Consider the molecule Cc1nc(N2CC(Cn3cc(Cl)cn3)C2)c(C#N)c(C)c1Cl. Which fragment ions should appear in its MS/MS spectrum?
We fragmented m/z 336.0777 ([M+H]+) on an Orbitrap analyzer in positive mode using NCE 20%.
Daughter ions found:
s over 30%: [336.077]
m 5 to 30%: [155.036 / 194.047 / 197.974 / 215.985 / 234.079]
